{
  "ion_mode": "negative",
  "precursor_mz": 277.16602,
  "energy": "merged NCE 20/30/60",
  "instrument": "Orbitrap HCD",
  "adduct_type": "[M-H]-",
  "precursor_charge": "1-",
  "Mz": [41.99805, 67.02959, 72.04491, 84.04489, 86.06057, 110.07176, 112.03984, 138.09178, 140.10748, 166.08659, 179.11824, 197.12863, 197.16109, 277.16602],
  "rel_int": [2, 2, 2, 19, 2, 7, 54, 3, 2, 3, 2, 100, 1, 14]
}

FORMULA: C14H22N4O2
SMILES: CN(Cc1ccn[nH]1)C(=O)CCC(=O)NC1CCCC1
